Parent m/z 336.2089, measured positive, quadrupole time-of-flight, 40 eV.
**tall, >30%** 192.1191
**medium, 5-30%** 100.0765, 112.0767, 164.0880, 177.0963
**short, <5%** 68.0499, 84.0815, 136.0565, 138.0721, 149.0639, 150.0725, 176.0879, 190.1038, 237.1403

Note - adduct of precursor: [M+H]+. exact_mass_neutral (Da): 335.2009. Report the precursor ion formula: C18H27FN3O2+. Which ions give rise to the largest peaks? 237.1403 C13H18FN2O+; 192.1191 C12H15FN+; 190.1038 C12H13FN+; 177.0963 C11H12FN+; 164.0880 C10H11FN+; 136.0565 C8H7FN+; 112.0767 C6H10NO+; 100.0765 C5H10NO+. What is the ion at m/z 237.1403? C13H18FN2O+. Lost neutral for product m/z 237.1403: C5H9NO. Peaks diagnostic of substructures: 84.0815 = tetrahydropyridinium (piperidine type). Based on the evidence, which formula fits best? C18H26FN3O2. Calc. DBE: 7. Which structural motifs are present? amide, methoxy, secondary amine, aniline nitrogen, benzene ring, piperidine, pyrrolidine. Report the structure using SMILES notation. COC1CNC(C(=O)NC2CCCN(c3ccc(F)cc3C)C2)C1.
